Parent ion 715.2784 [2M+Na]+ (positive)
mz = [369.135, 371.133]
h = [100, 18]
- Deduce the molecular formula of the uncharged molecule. C19H23ClN2O2
- Instrument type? Bruker timsTOF Pro 2
- Energy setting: 40 eV
- CCS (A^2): 250.8
